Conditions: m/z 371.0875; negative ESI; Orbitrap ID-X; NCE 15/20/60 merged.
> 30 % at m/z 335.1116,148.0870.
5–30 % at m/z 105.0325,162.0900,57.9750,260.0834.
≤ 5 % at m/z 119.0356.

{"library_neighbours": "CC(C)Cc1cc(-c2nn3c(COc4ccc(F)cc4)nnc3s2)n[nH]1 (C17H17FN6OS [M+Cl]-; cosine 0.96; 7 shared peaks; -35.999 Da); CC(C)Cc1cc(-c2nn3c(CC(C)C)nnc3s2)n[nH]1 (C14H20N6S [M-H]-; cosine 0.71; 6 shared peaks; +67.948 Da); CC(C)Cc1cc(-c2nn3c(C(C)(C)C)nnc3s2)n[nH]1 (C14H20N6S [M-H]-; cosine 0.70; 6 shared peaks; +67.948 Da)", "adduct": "[M+Cl]-", "formula": "C14H20N6S2", "smiles": "CC(C)Cc1cc(-c2nn3c(CSC(C)C)nnc3s2)n[nH]1"}
